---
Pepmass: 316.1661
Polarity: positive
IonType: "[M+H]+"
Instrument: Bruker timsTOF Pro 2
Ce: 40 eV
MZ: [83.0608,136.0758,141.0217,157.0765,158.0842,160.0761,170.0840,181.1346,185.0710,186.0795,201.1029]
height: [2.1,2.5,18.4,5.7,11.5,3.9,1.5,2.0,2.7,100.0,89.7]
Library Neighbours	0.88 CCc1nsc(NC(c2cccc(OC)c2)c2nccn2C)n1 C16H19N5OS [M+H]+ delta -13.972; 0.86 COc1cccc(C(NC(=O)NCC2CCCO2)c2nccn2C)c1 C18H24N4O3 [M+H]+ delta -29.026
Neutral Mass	315.1583
Candidate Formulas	C17H21N3O3 (+1.7 ppm), C16H26ClNO3 (-4.1 ppm), C13H27ClFNO4 (-7.7 ppm); 34 CHNOPSFCl formulas within 10 ppm
Formula	C17H21N3O3
Fragments	201.1029 C12H13N2O+; 186.0795 C11H10N2O+; 160.0761 C10H10NO+; 158.0842 C10H10N2+; 157.0765 C10H9N2+
Smiles	COc1cccc(C(NC(=O)C2CCCO2)c2nccn2C)c1
